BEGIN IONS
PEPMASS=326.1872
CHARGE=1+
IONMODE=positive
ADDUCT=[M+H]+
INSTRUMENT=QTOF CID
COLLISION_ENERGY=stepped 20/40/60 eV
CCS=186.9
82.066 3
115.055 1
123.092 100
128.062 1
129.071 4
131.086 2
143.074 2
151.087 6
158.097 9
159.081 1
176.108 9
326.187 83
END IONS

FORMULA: C19H23N3O2
SMILES: Cc1nn(C)c(C)c1CC(=O)N1CCC2(C1)OCc1ccccc12
